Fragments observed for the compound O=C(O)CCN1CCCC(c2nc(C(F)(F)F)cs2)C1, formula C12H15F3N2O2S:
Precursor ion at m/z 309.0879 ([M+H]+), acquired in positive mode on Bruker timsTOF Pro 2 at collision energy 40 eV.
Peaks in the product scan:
96.081 Th, 9 [C6H10N+]
116.072 Th, 3 [C5H10NO2+]
180.010 Th, 16 [C8H6NO2S+]
186.020 Th, 3
206.026 Th, 57 [C10H8NO2S+]
220.041 Th, 4 [C11H10NO2S+]
249.068 Th, 100 [C10H12F3N2S+]
CCS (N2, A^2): 168.2
